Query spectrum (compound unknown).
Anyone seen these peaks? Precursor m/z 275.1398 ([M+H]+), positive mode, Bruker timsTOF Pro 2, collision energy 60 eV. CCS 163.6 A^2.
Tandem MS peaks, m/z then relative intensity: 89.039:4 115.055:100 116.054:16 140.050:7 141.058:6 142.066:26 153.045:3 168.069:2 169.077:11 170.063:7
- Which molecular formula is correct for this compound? C15H18N2O3
- Deduced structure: Cc1ccc2cccc(C(=O)NC(C)(CO)CO)c2n1
